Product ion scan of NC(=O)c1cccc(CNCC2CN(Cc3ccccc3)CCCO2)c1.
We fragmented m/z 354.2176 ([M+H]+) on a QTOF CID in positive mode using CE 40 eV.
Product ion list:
{m/z=91.055 | intensity=100 | ann=C7H7+; m/z=106.066 | intensity=3 | ann=C7H8N+; m/z=117.069 | intensity=3 | ann=C9H9+; m/z=119.049 | intensity=3 | ann=C8H7O+; m/z=134.060 | intensity=60 | ann=C8H8NO+; m/z=134.097 | intensity=27 | ann=C9H12N+; m/z=148.113 | intensity=3 | ann=C10H14N+; m/z=163.087 | intensity=6 | ann=C9H11N2O+; m/z=178.124 | intensity=2 | ann=C11H16NO+; m/z=192.138 | intensity=4 | ann=C12H18NO+; m/z=204.139 | intensity=32 | ann=C13H18NO+}
Ion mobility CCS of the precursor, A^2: 179.6
